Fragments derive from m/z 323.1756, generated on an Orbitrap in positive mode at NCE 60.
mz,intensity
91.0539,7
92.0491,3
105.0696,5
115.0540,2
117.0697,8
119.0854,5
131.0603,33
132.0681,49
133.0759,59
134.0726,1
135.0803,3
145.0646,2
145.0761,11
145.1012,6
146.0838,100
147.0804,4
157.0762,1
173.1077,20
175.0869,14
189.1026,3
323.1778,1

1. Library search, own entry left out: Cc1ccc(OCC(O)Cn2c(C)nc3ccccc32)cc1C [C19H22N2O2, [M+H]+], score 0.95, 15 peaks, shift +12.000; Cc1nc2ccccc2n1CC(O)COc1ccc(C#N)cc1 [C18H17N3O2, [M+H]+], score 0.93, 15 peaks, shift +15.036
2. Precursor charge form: [M+H]+
3. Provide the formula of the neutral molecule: C20H22N2O2
4. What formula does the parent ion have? C20H23N2O2+
5. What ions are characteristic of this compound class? 91.0539 = benzyl/tropylium
6. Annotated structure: Cc1nc2ccccc2n1CC(O)COc1ccc2c(c1)CCC2
